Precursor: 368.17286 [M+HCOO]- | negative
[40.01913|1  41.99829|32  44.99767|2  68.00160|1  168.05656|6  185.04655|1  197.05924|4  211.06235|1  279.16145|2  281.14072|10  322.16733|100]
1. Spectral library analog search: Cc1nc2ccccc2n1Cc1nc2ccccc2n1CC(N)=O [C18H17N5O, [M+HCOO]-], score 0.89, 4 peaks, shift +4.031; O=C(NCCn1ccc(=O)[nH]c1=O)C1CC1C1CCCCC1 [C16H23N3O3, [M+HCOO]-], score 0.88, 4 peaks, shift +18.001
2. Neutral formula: C18H21N5O
3. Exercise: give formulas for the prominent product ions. 322.16733 C18H20N5O-, 281.14072 C16H17N4O-, 168.05656 C10H6N3-
4. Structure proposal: c1cccc2c(-c3nnc(C)o3)nnc(NCC3CCCCC3)c12
5. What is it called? N-(CYCLOHEXYLMETHYL)-4-(5-METHYL-1,3,4-OXADIAZOL-2-YL)PHTHALAZIN-1-AMINE
6. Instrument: Orbitrap ID-X, MSn scans merged into one pseudo-MS2
7. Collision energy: NCE 15/20/40/60 merged
